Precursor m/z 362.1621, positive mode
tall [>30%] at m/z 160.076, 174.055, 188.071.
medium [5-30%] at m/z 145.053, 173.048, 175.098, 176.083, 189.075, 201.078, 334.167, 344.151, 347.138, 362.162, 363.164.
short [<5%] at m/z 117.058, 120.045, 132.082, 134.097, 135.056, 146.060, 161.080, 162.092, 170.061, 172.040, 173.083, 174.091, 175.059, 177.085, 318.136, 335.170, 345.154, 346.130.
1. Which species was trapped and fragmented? [M+H]+
2. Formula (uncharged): C20H19N5O2
3. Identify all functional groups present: amide, lactam, benzene ring
4. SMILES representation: c1cc(-c2nc(C)n[nH]2)ccc1NC(=O)c1ccc2c(c1)C(C)(C)C(=O)N2
5. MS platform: Bruker timsTOF Pro 2
6. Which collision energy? 40 eV
7. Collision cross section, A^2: 204.4
